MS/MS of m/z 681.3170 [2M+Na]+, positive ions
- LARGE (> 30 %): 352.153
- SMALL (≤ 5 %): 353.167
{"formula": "C19H23NO4", "fragments": "352.153 C19H23NNaO4+", "instrument": "Bruker timsTOF Pro 2", "collision_energy": "40 eV", "ccs": "248.4"}
